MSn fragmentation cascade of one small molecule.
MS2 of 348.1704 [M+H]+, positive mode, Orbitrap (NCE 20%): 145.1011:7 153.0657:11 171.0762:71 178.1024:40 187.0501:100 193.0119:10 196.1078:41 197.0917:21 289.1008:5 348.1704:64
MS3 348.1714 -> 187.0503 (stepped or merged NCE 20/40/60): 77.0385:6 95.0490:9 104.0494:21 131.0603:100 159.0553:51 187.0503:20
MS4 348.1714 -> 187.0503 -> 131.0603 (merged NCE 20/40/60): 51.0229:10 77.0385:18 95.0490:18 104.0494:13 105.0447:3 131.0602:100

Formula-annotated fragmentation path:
C18H23FN3O3+ -(C8H16FNO)-> C10H7N2O2+ -(C2O2)-> C8H7N2+
{"formula": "C18H22FN3O3", "smiles": "COCCn1ccc(C(=O)N2CCOC(c3cccc(F)c3)C2C)n1"}
